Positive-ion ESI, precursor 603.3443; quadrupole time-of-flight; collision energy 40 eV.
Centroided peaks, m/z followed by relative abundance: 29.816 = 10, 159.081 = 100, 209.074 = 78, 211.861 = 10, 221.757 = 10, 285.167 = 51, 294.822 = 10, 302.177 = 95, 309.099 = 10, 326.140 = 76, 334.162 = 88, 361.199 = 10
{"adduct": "[2M+H]+", "formula": "C18H23NO3", "fragments": "302.177 C18H24NO3+, 159.081 C11H11O+", "smiles": "Cc1cccc(CC(CNC(=O)C2CC=CCC2)C(=O)O)c1"}
